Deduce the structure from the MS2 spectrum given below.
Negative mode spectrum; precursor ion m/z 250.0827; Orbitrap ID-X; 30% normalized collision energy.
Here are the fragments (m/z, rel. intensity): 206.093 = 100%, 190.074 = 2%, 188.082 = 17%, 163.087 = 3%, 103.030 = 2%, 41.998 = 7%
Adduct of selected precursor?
[M-H]-
State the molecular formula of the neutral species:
C11H13N3O4
Compound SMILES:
CC(C)(NC(=O)c1ccc(C(=O)O)cn1)C(N)=O
